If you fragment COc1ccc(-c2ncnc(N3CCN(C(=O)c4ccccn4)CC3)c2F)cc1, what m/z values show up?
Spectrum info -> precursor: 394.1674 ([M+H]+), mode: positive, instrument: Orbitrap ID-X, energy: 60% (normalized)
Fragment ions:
78.0338:9[C5H4N+] 96.0443:100[C5H6NO+] 105.0447:11[C6H5N2+] 106.0288:2[C6H4NO+] 118.0652:3 124.0393:33 145.0761:32[C9H9N2+] 149.0710:23[C8H9N2O+] 175.0868:38[C10H11N2O+] 203.0856:7
231.0806:12 246.1040:29[C13H13FN3O+]
